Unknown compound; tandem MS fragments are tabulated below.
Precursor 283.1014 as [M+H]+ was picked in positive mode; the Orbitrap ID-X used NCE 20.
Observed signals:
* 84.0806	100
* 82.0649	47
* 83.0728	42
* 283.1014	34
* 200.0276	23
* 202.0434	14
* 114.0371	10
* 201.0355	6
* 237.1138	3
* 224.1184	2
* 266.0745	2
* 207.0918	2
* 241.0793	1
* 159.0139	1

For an [M+H]+ ion, the uncharged species has mass 283.1014 - 1.0073 = 282.0941 Da.
16 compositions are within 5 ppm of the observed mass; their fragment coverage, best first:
C15H14N4S +0.7 ppm, 100%
C14H16ClFN2O +2.1 ppm, 93%
C9H13F3N4O3 +0.5 ppm, 91%
C13H16FN2O2P +2.8 ppm, 87%
Anyone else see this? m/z 159.0139 fits C9H5NS+ from C15H14N4S but nothing from C14H16ClFN2O.
Most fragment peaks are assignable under C15H14N4S, so it is kept (+0.7 ppm, RDBE 11).
Fragment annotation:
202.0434 C10H8N3S+, loss of C5H7N
201.0355 C10H7N3S+, loss of C5H8N
200.0276 C10H6N3S+, loss of C5H9N
84.0806 C5H10N+, loss of C10H5N3S
83.0728 C5H9N+, loss of C10H6N3S
82.0649 C5H8N+, loss of C10H7N3S
This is Remodelin (C15H14N4S): N#Cc1ccc(-c2csc(NN=C3CCCC3)n2)cc1
